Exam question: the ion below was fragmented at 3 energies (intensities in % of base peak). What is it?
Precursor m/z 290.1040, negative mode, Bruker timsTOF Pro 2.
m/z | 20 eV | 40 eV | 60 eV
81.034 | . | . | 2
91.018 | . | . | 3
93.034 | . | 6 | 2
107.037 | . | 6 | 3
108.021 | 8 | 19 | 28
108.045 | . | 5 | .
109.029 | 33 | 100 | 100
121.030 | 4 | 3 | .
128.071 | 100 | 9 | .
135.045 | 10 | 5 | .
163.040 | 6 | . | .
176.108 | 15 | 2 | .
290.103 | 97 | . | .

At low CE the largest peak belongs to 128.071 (C6H10NO2-); by high CE, 109.029 (C6H5O2-) is largest.
adduct: [M-H]-
fragments: 176.108 C11H14NO-; 128.071 C6H10NO2-; 109.029 C6H5O2-; 108.021 C6H4O2-
formula: C15H17NO5
smiles: CC(NC(=O)C1COc2ccccc2O1)(C(=O)O)C1CC1
